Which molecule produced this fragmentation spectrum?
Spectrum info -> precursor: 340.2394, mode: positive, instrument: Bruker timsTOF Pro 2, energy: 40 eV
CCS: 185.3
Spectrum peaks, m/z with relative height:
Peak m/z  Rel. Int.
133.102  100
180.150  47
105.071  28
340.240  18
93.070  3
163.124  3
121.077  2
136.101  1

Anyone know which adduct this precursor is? [M+H]+. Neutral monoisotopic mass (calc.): 339.2311. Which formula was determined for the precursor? C21H30N3O+. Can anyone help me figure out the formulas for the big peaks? 180.150 C10H18N3+, 133.102 C10H13+. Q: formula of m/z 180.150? C10H18N3+. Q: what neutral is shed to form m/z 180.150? C11H12O. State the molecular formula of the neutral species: C21H29N3O. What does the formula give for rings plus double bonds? 9. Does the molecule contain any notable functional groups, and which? amide; benzene ring; piperidine; imidazole. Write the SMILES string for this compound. Cc1ccc(C(C)(C)C(=O)N2CCCC(Cc3nccn3C)C2)cc1.
